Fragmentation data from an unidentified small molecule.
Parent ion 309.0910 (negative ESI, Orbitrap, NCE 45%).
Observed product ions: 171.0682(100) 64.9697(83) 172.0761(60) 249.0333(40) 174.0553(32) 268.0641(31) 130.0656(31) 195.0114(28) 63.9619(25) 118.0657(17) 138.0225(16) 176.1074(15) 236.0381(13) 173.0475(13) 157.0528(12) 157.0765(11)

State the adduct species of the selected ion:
[M-H]-
Chemical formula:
C14H18N2O4S
Output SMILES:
COCCNS(=O)(=O)c1ccc(-c2c(C)noc2C)cc1
What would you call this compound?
4-(3,5-DIMETHYL-1,2-OXAZOL-4-YL)-N-(2-METHOXYETHYL)BENZENE-1-SULFONAMIDE
